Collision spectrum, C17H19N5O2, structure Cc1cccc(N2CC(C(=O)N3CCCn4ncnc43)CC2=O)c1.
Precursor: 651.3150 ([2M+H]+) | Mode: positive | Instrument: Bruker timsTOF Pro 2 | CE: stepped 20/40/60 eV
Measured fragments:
- dominant (above 30% of base peak): 326.1615 [C17H20N5O2+]
- intermediate (5-30%): 179.0929 [C8H11N4O+] 202.0874 [C12H12NO2+] 125.0832 [C5H9N4+] 207.0886 [C9H11N4O2+] 120.0809 [C8H10N+]
- minor (below 5%): 191.0946 [C9H11N4O+]
Ion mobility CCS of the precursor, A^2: 250.6
